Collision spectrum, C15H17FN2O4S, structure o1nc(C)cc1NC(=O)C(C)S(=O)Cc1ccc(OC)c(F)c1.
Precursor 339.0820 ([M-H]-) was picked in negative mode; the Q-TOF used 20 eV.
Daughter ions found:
m/z | norm. int.
:-: | :-:
96.033 | 2
97.041 | 89
124.028 | 5
151.051 | 4
153.067 | 6
197.044 | 14
200.026 | 100
